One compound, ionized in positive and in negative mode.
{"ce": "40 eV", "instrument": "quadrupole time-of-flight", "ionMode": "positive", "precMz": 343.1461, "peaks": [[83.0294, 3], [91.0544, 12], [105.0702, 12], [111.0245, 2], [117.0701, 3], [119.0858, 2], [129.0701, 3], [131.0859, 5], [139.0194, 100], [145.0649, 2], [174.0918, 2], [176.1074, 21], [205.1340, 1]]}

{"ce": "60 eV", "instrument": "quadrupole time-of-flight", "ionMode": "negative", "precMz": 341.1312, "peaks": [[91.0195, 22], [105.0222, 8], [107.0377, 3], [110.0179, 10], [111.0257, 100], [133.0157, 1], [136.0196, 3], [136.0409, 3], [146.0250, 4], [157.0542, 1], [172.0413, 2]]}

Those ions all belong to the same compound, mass 342.1388 from 343.1461 as [M+H]+, 342.1385 from 341.1312 as [M-H]-.
Candidate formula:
C19H19FN2O3
Fragment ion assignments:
from the [M-H]- precursor, 146.0250 C8H4NO2-, 111.0257 C6H4FO-, 110.0179 C6H3FO-, 105.0222 C6H3NO-, 91.0195 C6H3O-
Structure, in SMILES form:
O=C(NCC1CC(=O)N(C)C1c1ccccc1)c1ccc(O)cc1F
